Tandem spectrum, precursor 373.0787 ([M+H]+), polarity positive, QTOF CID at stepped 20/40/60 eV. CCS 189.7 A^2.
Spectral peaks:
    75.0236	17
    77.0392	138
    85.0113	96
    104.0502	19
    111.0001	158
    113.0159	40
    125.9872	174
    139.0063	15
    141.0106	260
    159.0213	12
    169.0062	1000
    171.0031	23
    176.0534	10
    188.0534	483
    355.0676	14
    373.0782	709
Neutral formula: C19H17ClN2O2S
Deduced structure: COc1cc(C(=O)NCCc2csc(-c3ccccc3)n2)ccc1Cl
